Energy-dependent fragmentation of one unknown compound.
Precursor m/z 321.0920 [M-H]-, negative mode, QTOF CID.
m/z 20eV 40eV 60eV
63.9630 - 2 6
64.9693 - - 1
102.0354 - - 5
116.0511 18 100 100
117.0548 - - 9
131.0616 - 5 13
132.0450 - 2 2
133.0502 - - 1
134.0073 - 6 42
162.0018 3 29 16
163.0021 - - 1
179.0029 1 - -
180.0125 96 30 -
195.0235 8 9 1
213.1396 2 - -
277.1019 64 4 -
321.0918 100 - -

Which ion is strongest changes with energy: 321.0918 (C15H17N2O4S-) at the low end, 116.0511 (C8H6N-) at the high end.
Can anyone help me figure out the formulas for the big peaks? 277.1019 C14H17N2O2S-, 180.0125 C8H6NO2S-, 162.0018 C8H4NOS-, 134.0073 C7H4NS-, 116.0511 C8H6N-. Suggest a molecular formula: C15H18N2O4S. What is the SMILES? Cc1ccc(C#N)cc1S(=O)(=O)N1CCC(C(=O)O)C(C)C1.
